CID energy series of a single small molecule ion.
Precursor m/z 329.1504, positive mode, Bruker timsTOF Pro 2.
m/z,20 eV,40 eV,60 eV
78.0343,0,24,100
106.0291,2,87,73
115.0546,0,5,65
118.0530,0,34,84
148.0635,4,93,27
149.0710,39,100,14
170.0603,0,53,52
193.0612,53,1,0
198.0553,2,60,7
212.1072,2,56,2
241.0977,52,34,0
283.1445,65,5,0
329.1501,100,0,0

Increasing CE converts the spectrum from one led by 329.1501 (C18H21N2O4+) to one led by 78.0343 (C5H4N+).
Ion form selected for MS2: [M+H]+
Which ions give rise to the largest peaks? 283.1445 C17H19N2O2+, 241.0977 C14H13N2O2+, 193.0612 C9H9N2O3+, 170.0603 C11H8NO+, 149.0710 C8H9N2O+, 148.0635 C8H8N2O+, 118.0530 C7H6N2+, 115.0546 C9H7+
State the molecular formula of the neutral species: C18H20N2O4
SMILES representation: CC(C)c1ccccc1OCCNC(=O)c1ccc(C(=O)O)nc1
